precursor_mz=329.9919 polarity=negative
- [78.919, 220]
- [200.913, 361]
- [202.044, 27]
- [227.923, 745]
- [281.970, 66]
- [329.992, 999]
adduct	[M-H]-
formula	C11H14BrN3O2S
fragments	281.970 C10H9BrN3S-, 227.923 C6H3BrN3S-, 78.919 Br-
rdbe	6
smiles	CC(CO)(CO)CNc1ncc2scc(Br)c2n1
instrument	Bruker timsTOF Pro 2
collision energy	stepped 20/40/60 eV
ccs	163.6
